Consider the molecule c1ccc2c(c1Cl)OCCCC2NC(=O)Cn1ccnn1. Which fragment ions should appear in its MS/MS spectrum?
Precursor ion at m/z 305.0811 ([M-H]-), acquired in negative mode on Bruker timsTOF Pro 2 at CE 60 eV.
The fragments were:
68.0257 ; intensité 66 (C2H2N3-) | 97.0405 ; intensité 124 |
126.9963 ; intensité 1000 (C6H4ClO-) | 154.9907 ; intensité 48 |
167.0600 ; intensité 40 | 192.0114 ; intensité 26 |
194.0041 ; intensité 57 | 207.0332 ; intensité 27
CCS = 170.5
